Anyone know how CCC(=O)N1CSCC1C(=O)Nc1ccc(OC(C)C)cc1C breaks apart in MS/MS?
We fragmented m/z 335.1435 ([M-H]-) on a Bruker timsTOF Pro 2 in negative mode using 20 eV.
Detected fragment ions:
big peaks (>30%): 233.130 [C13H17N2O2-] / 279.118 [C14H19N2O2S-] / 335.143 [C17H23N2O3S-]
mid-size peaks (5-30%): 148.040 [C8H6NO2-] / 250.091 [C13H16NO2S-] / 292.090 [C14H16N2O3S-]
small peaks (<5%): 190.076 / 245.129 [C14H17N2O2-]
